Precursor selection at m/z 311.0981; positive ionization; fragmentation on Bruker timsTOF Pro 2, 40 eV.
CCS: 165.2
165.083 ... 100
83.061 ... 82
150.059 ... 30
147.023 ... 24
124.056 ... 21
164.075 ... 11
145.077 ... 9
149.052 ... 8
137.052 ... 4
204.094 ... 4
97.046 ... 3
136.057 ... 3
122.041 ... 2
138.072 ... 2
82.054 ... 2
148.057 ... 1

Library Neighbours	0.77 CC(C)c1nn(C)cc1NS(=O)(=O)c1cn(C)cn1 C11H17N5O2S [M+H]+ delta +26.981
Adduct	[M+H]+
Candidate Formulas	C8H10F4N8O (-1.8 ppm), C11H18O10 (+2.7 ppm), C13H15FN4O2S (+2.7 ppm), C10H14ClF3N6 (-4.0 ppm), C11H23N2O2PS2 (-9.8 ppm); 60 CHNOPSFCl formulas within 10 ppm
Formula	C13H15FN4O2S
Fragments	165.083 C9H10FN2+, 149.052 C8H6FN2+, 137.052 C7H6FN2+, 124.056 C7H7FN+, 83.061 C4H7N2+
Smiles	CN1CCN(S(=O)(=O)c2cn(C)cn2)c2cc(F)ccc21
